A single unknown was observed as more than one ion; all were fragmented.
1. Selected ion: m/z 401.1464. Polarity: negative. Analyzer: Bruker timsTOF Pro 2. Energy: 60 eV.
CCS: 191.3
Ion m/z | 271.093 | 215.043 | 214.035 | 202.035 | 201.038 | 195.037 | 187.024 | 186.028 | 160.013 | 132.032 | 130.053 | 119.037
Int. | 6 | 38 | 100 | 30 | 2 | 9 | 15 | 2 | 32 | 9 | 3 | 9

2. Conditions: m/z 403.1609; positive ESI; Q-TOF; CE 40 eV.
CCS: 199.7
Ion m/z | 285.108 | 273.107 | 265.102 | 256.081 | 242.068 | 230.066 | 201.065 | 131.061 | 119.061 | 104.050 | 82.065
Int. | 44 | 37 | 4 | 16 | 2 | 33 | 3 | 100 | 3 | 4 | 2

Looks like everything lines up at 402.1537 from 401.1464 as [M-H]-, 402.1536 from 403.1609 as [M+H]+ neutral.
Q: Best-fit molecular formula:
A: C18H17F3N8
Q: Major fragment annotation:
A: from the [M-H]- precursor, 214.035 C7H3F3N5-; 202.035 C6H3F3N5-; 187.024 C6H2F3N4-; 132.032 C5H2N5-; 119.037 C5H3N4-
Q: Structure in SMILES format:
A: FC(F)(F)c1cc(N2CCN(Cc3nc4ccccc4[nH]3)CC2)n2ncnc2n1
